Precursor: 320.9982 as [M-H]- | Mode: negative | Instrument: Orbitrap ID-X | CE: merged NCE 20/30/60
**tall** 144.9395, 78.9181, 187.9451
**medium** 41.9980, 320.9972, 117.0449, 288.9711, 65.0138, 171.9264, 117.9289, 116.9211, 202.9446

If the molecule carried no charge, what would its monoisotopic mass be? 322.0065
Anyone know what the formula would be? C12H11BrN4O2
Identify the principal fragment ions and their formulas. 288.9711 C11H6BrN4O-, 187.9451 C4H3BrN3O-, 171.9264 C4HBrN2O-, 144.9395 C3H2BrN2-, 117.0449 C7H5N2-, 78.9181 Br-, 65.0138 C3HN2-, 41.9980 CNO-
Key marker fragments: 78.9181 = bromide; 41.9980 = cyanate
What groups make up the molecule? amide; methoxy; benzene ring; pyrazole; aryl bromide
Top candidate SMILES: COc1ccccc1C=NNC(=O)c1[nH]ncc1Br
